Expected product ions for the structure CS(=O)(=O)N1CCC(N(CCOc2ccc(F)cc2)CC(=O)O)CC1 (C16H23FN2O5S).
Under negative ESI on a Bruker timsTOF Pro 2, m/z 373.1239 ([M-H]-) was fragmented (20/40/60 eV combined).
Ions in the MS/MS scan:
111.0254:999 261.0922:109 91.0194:37 373.1232:29
